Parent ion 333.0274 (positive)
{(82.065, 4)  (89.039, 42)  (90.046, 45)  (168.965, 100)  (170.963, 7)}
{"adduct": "[M+H]+", "formula": "C12H17BrN2O2S", "fragments": "168.965 C7H6Br+, 90.046 C7H6+, 89.039 C7H5+, 82.065 C5H8N+", "smiles": "c1(Br)ccc(C)c(S(=O)(=O)N2CCC(N)CC2)c1", "name": "1-(5-bromo-2-methylbenzenesulfonyl)piperidin-4-amine", "instrument": "Bruker timsTOF Pro 2", "collision_energy": "60 eV", "ccs": "169.6"}
